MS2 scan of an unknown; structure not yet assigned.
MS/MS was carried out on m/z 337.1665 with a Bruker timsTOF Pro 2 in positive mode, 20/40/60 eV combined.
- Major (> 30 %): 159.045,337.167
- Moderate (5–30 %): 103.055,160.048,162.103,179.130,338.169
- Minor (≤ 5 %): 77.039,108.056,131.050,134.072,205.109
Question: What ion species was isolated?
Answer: [M+H]+
Question: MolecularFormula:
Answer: C19H20N4O2
Question: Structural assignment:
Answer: Cc1oc2ccccc2c1C(=O)NC1CCCN(c2cccnn2)C1
